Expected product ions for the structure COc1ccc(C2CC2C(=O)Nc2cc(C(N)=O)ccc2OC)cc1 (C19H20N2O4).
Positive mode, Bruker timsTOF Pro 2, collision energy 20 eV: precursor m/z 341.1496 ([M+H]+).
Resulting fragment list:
124.0757(50)
147.0810(125)
150.0558(103)
157.0667(42)
160.0526(159)
167.0819(209)
175.0762(999)
324.1239(647)
341.1505(122)
